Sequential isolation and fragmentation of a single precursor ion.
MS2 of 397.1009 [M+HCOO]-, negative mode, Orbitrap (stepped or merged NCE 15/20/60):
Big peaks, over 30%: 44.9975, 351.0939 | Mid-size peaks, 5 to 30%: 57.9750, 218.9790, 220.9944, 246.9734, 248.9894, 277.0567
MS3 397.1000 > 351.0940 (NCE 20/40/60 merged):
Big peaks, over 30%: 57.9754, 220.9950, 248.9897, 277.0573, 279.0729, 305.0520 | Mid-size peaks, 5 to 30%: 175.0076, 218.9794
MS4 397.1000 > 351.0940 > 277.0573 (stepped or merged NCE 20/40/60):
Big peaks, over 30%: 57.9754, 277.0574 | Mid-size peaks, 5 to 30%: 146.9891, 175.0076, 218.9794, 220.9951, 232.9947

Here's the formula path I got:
C16H21N4O4S2- -(CH2O2)-> C15H19N4O2S2- -(C3H6O2)-> C12H13N4S2-
What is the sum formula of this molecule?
C15H20N4O2S2
Molecular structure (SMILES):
CCCCN1CNc2c(C(=O)OCC)sc3nc(SC)nc1c23
